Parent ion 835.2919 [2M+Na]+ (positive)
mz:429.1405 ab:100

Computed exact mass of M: 406.1504. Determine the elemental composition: C21H21F3N2O3. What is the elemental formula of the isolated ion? C42H42F6N4NaO6+. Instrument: Bruker timsTOF Pro 2. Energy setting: 40 eV. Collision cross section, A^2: 269.5.
